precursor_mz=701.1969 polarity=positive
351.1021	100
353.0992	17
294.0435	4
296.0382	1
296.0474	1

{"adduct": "[2M+H]+", "formula": "C16H16ClFN4O2", "instrument": "Bruker timsTOF Pro 2", "collision_energy": "20 eV", "ccs": "252.5"}
